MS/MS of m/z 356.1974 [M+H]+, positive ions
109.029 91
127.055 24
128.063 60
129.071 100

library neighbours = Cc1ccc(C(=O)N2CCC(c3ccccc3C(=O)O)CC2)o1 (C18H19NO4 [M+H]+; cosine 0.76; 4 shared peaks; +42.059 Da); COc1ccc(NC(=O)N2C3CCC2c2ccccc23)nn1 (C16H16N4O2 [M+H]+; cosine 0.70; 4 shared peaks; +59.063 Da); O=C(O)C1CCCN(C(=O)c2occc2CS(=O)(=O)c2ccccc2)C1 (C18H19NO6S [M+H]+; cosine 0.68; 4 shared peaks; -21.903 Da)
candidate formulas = C20H25N3O3 (+1.5 ppm), C19H30ClNO3 (-3.7 ppm), C10H23F6N7 (-5.0 ppm); 45 CHNOPSFCl formulas within 10 ppm
formula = C20H25N3O3
smiles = Cc1occc1C(=O)NCC(=O)NCC1(N(C)C)Cc2ccccc2C1
name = N-{[2-(dimethylamino)-2,3-dihydro-1H-inden-2-yl]methyl}-2-[(2-methylfuran-3-yl)formamido]acetamide
instrument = Bruker timsTOF Pro 2
collision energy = 60 eV
ccs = 183.4
